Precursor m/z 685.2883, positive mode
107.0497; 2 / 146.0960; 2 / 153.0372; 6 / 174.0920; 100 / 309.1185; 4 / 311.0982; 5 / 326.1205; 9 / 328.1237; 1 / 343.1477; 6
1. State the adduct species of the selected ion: [2M+H]+
2. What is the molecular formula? C19H22N2O2S
3. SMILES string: S(C)(=O)c1ccc(CNCc2cccc(N3CCCC3=O)c2)cc1
4. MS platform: Bruker timsTOF Pro 2
5. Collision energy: 60 eV
6. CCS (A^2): 245.3
